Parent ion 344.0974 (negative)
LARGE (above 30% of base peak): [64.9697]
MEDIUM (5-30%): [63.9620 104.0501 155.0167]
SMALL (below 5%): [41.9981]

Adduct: [M-H]-
Neutral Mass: 345.1046
Formula: C15H20FNO5S
Fragments: 155.0167 C7H7O2S-; 64.9697 HO2S-; 63.9620 O2S-
Smiles: Cc1cc(C(=O)O)c(F)c(S(=O)(=O)NCC2CCOCC2C)c1
Instrument: Orbitrap ID-X
Collision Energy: NCE 60%
